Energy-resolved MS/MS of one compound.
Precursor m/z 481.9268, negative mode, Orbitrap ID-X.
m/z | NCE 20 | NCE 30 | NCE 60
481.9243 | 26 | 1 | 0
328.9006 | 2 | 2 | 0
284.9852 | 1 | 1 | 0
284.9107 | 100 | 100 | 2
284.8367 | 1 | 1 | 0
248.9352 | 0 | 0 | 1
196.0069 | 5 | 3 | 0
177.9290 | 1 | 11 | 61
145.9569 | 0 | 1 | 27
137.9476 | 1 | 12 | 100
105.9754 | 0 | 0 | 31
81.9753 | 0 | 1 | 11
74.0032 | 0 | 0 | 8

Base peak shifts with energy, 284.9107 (C10H3Cl2N2S2-) first, then 137.9476 (C5NS2-) at the top of the ramp.
Q: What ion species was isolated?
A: [M-H]-
Q: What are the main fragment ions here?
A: 284.9107 C10H3Cl2N2S2-, 177.9290 C5H2Cl2NS-, 145.9569 C5H2Cl2N-, 137.9476 C5NS2-, 105.9754 C5NS-
Q: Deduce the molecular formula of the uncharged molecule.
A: C18H11Cl2N3O3S3
Q: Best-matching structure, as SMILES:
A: CS(=O)(=O)c1ccc(NC(=O)c2cc(C#N)c(Sc3c(Cl)cncc3Cl)s2)cc1
